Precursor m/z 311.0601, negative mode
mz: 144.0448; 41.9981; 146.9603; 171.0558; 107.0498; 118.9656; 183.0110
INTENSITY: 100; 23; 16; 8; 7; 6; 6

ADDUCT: [M-H]-
FORMULA: C17H13ClN2O2
DIAGNOSTIC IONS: 41.9981 = cyanate
SMILES: O=C(NCc1cncc(-c2ccco2)c1)c1cccc(Cl)c1
INSTRUMENT: Orbitrap ID-X
COLLISION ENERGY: NCE 60
